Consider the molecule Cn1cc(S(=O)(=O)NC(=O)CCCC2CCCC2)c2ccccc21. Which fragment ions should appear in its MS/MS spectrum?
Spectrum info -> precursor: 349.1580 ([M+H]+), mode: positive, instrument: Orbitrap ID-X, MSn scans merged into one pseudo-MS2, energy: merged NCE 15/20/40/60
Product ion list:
146.0600 100
194.0271 45 C9H8NO2S+
95.0491 34 C6H7O+
130.0651 30 C9H8N+
148.0756 19
77.0385 16 C6H5+
91.0542 15 C7H7+
103.0542 13
51.0229 10 C4H3+
105.0447 5
118.0651 5 C8H8N+
105.0335 5
